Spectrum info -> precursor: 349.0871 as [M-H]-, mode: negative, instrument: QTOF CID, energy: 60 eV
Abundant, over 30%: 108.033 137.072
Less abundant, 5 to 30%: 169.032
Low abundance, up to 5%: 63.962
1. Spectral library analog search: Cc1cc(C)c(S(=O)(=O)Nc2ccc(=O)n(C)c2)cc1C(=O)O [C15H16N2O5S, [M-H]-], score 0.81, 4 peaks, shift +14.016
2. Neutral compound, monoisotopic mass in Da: 350.0936
3. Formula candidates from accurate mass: C11H21F2O8P (+0.5 ppm), C13H20Cl2F4N2 (+1.2 ppm), C16H18N2O5S (+2.1 ppm), C18H20Cl2N2O (-2.5 ppm), C12H20ClN4O4P (+9.4 ppm); 113 CHNOPSFCl formulas within 10 ppm
4. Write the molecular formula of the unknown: C16H18N2O5S
5. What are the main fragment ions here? 169.032 C8H9O2S-; 137.072 C7H9N2O-; 108.033 C5H4N2O-
6. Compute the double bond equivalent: 9
7. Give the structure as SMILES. c1ccc(NS(=O)(=O)c2cc(C)c(C)c(C(=O)O)c2)c(=O)n1CC
